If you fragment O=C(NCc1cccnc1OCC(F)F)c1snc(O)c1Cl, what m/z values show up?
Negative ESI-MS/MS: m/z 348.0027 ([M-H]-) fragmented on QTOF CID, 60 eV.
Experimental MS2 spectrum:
Ion m/z|intensity|Annotation
73.9712|18.9|
81.9762|9.7|C3NS-
90.9415|100.0|
91.0316|5.3|
104.9446|6.2|C2ClNS-
115.0304|5.6|C7H3N2-
119.0247|78.5|C6H3N2O-
132.0326|16.6|
132.9383|15.1|C3ClNOS-
148.0090|19.2|
159.0029|85.6|
161.0192|12.0|
Ion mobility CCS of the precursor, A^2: 180.5
